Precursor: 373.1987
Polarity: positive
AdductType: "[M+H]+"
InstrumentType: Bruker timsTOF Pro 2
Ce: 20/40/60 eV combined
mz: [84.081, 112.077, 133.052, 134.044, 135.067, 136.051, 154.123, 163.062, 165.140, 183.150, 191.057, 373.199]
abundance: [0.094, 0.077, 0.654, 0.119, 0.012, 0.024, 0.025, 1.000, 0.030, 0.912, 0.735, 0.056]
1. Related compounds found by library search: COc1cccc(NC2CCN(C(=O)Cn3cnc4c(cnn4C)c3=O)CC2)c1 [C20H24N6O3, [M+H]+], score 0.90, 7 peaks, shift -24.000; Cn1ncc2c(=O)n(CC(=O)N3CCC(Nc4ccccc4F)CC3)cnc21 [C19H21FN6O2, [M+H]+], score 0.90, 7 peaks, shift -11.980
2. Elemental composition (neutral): C18H24N6O3
3. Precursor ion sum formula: C18H25N6O3+
4. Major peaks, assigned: 191.057 C8H7N4O2+; 183.150 C10H19N2O+; 163.062 C7H7N4O+; 133.052 C6H5N4+; 84.081 C5H10N+
5. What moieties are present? amide, piperidine, pyrazole, pyrimidine
6. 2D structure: Cn1ncc2c(=O)n(CC(=O)N3CCCC(C(=O)NCC4CC4)C3)cnc21
